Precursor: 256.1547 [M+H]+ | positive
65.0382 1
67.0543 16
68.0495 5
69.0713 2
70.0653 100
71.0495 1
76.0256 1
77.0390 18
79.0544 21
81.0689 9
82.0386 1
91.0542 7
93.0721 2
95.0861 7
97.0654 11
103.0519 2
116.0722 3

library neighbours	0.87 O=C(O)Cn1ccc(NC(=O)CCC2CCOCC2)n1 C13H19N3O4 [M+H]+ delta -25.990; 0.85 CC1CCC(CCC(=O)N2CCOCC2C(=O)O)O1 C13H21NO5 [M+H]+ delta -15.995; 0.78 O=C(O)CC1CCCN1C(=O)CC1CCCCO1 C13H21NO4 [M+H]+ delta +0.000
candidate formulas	C13H21NO4 (+1.4 ppm), C7H22N5O3P (+5.5 ppm), C14H22FNS (+6.8 ppm); 8 CHNOPSFCl formulas within 10 ppm
formula	C13H21NO4
fragments	97.0654 C6H9O+, 95.0861 C7H11+, 91.0542 C7H7+, 81.0689 C6H9+, 79.0544 C6H7+, 77.0390 C6H5+, 70.0653 C4H8N+, 67.0543 C5H7+
diagnostic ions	70.0653 = pyrrolinium (proline/pyrrolidine immonium)
groups	carboxylic acid; amide; pyrrolidine
smiles	O=C(O)C1CCCN1C(=O)CCC1CCCOC1
instrument	Bruker timsTOF Pro 2
collision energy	60 eV
ccs	157.3
